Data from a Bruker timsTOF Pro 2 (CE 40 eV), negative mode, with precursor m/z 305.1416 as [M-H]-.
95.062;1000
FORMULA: C18H18N4O
PRECURSOR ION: C18H17N4O-
FRAGMENTS: 95.062 C5H7N2-
SMILES: Cc1cc(C)n(Cc2ccc(NC(=O)c3ccncc3)cc2)n1
